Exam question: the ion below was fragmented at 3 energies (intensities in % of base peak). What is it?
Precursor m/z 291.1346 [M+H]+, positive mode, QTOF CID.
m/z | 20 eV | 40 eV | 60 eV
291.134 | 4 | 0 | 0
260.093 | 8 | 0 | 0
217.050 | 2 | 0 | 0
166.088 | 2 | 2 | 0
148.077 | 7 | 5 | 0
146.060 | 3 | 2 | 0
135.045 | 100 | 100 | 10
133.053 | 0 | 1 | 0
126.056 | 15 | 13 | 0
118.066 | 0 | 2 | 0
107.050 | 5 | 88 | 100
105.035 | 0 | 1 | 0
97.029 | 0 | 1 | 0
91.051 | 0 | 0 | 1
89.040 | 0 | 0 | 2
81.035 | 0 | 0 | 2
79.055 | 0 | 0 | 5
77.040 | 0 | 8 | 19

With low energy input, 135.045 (C8H7O2+) is the prominent product ion; with high energy input, 107.050 (C7H7O+) is.
{"fragments": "135.045 C8H7O2+; 126.056 C6H8NO2+; 107.050 C7H7O+; 77.040 C6H5+", "formula": "C15H18N2O4", "name": "4-({N-methyl-1-[1-(methylcarbamoyl)cyclopropyl]formamido}methyl)benzoic acid", "smiles": "CNC(=O)C1(C(=O)N(C)Cc2ccc(C(=O)O)cc2)CC1"}
